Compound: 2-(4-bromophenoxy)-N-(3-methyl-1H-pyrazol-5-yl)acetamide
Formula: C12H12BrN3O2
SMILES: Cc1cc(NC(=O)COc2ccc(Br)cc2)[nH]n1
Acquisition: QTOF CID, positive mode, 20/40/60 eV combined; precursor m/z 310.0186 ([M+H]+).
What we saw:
strong (>30%): 97.0636 110.0715 [C5H8N3+] 138.0667 [C6H8N3O+]
medium (5-30%): 310.0185 [C12H13BrN3O2+] 96.0559 [C4H6N3+] 139.0741 154.9496 [C6H4Br+] 83.0604 [C4H7N2+] 184.9597 [C7H6BrO+] 292.0083 [C12H11BrN3O+]
Ion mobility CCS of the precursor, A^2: 168.9
